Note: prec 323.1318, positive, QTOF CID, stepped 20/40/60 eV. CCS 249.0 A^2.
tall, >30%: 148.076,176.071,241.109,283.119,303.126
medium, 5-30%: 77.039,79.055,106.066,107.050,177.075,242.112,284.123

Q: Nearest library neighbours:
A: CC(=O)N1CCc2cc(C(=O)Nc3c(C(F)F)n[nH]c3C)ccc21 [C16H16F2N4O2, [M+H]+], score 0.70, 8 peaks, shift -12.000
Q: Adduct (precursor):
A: [M+H]+
Q: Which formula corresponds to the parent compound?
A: C15H16F2N4O2
Q: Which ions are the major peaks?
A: 303.126 C15H16FN4O2+; 283.119 C15H15N4O2+; 176.071 C10H10NO2+
Q: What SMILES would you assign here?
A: CC(=O)Nc1cc(C(=O)Nc2cnn(C)c2C(F)F)ccc1C
